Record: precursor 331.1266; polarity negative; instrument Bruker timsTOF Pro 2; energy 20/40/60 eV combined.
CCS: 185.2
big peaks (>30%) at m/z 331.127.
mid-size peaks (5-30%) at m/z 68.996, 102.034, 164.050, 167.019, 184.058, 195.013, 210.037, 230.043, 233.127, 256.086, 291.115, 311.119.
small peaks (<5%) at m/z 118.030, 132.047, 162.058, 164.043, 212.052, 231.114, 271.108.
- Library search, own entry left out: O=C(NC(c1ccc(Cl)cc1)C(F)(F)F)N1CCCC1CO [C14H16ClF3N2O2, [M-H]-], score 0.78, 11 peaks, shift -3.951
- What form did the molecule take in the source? [M-H]-
- Which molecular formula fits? C15H19F3N2O3
- Assign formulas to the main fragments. 311.119 C15H17F2N2O3-, 233.127 C11H16F3N2-, 210.037 C10H6F2NO2-, 167.019 C5H4F3NO2-, 68.996 CF3-
- Neutral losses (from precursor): FH (hydrogen fluoride) to 311.119
- Putative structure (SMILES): COc1ccc(C(NC(=O)N2CCCC2CO)C(F)(F)F)cc1
